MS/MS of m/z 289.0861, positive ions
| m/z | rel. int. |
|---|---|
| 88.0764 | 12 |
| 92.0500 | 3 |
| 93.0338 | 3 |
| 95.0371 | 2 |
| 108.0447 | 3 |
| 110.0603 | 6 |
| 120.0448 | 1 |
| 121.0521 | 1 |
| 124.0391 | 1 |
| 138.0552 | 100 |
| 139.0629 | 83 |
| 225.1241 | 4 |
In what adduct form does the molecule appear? [M+H]+. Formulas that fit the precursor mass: C11H14ClFN4O2 (-0.4 ppm), C9H10F2N6O3 (+2.0 ppm), C11H16N2O5S (+2.9 ppm); 51 CHNOPSFCl formulas within 10 ppm. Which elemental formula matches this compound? C11H16N2O5S. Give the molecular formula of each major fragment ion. 139.0629 C7H9NO2+, 138.0552 C7H8NO2+, 110.0603 C6H8NO+, 93.0338 C6H5O+, 88.0764 C4H10NO+. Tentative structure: COc1cccc(NS(=O)(=O)N2CCOCC2)c1O. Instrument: Bruker timsTOF Pro 2. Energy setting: 20 eV. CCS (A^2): 158.0.
